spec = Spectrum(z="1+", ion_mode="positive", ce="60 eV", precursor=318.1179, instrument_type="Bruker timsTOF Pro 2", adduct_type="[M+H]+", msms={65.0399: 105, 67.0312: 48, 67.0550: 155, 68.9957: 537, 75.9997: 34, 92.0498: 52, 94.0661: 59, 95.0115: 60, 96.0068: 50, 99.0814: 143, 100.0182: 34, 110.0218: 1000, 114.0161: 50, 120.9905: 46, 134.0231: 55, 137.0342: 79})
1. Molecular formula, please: C12H14F3N5O2
2. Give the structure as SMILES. COC1(c2noc(-c3nnn(C)c3C(F)(F)F)n2)CCCC1
3. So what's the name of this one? 3-(1-methoxycyclopentyl)-5-[1-methyl-5-(trifluoromethyl)-1H-1,2,3-triazol-4-yl]-1,2,4-oxadiazole
